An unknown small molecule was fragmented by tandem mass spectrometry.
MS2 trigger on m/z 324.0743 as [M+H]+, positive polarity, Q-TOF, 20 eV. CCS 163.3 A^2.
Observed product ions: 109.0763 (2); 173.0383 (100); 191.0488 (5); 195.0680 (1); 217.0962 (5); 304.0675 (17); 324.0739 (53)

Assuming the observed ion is [M+H]+, M is 324.0743 - 1.0073 = 323.0670 Da.
Elemental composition C10H12F3N5O2S (+2.0 ppm, RDBE 6), picked from 74 formulas within 10 ppm.
MS2 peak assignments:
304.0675 C10H12F2N5O2S+, loss of hydrogen fluoride (FH)
173.0383 C6H9N2O2S+, loss of C4H4F3N3
Cleaved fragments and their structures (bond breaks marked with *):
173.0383 *S(=O)(=O)c1cn(CC)c(C)n1
Final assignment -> 1-ethyl-2-methyl-N-[3-(trifluoromethyl)-1H-pyrazol-4-yl]-1H-imidazole-4-sulfonamide, C10H12F3N5O2S, CCn1cc(S(=O)(=O)Nc2c[nH]nc2C(F)(F)F)nc1C
